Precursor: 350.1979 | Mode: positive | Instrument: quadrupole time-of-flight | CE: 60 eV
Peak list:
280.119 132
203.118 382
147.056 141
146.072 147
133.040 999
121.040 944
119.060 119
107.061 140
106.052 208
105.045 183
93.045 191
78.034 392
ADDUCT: [M+H]+
NEUTRAL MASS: 349.1903
PRECURSOR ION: C20H24N5O+
FRAGMENTS: 133.040 C7H5N2O+; 121.040 C6H5N2O+; 78.034 C5H4N+
FORMULA: C20H23N5O
RDBE: 12
GROUPS: amide, aniline nitrogen, benzene ring, pyridine, pyrazole
SMILES: Cc1cc2[nH]ncc2cc1NC(=O)c1ccc(N2CCCCCC2)nc1
